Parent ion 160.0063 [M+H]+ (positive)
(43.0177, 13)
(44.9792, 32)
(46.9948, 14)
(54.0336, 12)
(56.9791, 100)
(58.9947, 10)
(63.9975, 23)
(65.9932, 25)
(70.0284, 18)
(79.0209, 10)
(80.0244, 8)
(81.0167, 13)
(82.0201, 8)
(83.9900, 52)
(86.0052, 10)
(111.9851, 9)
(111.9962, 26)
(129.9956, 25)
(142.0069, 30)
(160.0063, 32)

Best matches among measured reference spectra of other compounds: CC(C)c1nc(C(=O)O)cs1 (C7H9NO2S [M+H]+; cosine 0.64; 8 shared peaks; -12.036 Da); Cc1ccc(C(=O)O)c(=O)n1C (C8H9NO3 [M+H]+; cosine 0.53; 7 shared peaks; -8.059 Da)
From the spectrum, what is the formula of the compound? C5H5NO3S
Any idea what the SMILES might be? O=C(O)c1csc(CO)n1
Any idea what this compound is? 2-(hydroxymethyl)thiazole-4-carboxylic acid
Which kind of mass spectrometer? Orbitrap ID-X
Energy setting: NCE 60
